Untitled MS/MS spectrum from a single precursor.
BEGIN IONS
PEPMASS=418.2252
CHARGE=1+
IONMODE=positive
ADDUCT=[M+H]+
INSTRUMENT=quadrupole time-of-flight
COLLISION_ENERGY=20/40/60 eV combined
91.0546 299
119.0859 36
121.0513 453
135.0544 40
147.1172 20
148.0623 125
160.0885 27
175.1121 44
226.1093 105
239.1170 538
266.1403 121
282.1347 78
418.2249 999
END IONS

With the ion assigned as [M+H]+, the free molecule has mass 418.2252 - 1.0073 = 417.2179.
For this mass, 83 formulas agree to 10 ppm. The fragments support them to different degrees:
C22H32N3O3P -0.5 ppm, 100%
C21H28FN5O3 +0.7 ppm, 100%
C24H27N5O2 +3.5 ppm, 100%
Coverage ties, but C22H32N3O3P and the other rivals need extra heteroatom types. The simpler C24H27N5O2 is right (+3.5 ppm; RDBE 14).
Fragment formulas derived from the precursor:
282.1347 C15H16N5O+, loss of C9H12O
266.1403 C15H16N5+, loss of C9H12O2
226.1093 C12H12N5+, loss of C12H16O2
175.1121 C12H15O+, loss of C12H13N5O
148.0623 C6H6N5+, loss of C18H22O2
121.0513 C5H5N4+, loss of C19H23NO2
119.0859 C9H11+, loss of C15H17N5O2
91.0546 C7H7+, loss of C17H21N5O2; benzyl/tropylium
Top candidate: 1-[6-(benzylamino)-9H-purin-9-yl]-3-(2,3,6-trimethylphenoxy)propan-2-ol, C24H27N5O2, SMILES Cc1ccc(C)c(OCC(O)Cn2cnc3c(NCc4ccccc4)ncnc32)c1C
